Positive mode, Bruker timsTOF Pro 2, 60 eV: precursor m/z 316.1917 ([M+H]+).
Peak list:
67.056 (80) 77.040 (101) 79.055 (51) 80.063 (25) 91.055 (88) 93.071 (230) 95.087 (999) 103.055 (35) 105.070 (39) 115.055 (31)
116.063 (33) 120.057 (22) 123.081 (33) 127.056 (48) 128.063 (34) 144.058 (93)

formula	C19H25NO3
smiles	COc1cccc(C2CC(O)CN2C(=O)C(C)=C2CCCC2)c1
